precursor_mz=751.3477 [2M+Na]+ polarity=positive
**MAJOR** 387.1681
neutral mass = 364.1787
formula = C22H24N2O3
instrument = Bruker timsTOF Pro 2
collision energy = 60 eV
ccs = 282.6
